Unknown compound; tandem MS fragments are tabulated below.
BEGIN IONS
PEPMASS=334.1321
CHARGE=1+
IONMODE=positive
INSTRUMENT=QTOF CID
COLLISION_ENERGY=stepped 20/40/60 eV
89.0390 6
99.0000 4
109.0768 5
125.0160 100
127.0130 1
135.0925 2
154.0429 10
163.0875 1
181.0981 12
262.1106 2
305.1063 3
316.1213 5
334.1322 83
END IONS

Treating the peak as [M+H]+ leaves a neutral of 334.1321 - 1.0073 = 333.1248 Da.
Elemental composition C17H20ClN3O2 (+1.3 ppm, RDBE 9), picked from 58 formulas within 10 ppm.
Breaking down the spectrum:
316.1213 C17H19ClN3O+, loss of water (H2O)
154.0429 C8H9ClN+, loss of C9H12N2O2
125.0160 C7H6Cl+, loss of C10H15N3O2; chlorobenzyl
109.0768 C6H9N2+, loss of C11H12ClNO2
89.0390 C7H5+, loss of C10H16ClN3O2
Fragment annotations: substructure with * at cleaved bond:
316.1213 *C(=O)C1CN(Cc2ccccc2Cl)CC1c1cnn(C)c1C
125.0160 *Cc1ccccc1Cl
109.0768 *C(*)c1cnn(C)c1C
89.0390 *Cc1ccccc1*
With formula C17H20ClN3O2, the structure that explains the spectrum is Cc1c(C2CN(Cc3ccccc3Cl)CC2C(=O)O)cnn1C.
